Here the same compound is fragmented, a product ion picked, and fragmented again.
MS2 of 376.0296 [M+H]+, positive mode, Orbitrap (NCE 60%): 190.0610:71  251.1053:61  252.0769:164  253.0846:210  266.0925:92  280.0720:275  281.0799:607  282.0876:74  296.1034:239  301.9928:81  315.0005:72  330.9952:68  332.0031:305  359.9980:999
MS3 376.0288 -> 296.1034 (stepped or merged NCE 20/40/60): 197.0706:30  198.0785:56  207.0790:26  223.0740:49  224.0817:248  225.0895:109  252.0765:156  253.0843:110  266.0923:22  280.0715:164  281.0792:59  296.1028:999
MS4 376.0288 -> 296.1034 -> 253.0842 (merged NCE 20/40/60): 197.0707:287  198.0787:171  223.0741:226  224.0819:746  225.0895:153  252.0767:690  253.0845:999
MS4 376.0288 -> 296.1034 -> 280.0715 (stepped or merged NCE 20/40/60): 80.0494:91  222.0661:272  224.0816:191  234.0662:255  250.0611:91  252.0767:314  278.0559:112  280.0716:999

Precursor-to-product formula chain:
C16H15BrN3O3+ -(BrH)-> C16H14N3O3+ -(C2H3O)-> C14H11N3O2+
C16H15BrN3O3+ -(BrH)-> C16H14N3O3+ -(CH4)-> C15H10N3O3+
FORMULA: C16H14BrN3O3
NAME: WHI-P154
SMILES: c12cc(OC)c(OC)cc1ncnc2Nc1ccc(O)c(Br)c1
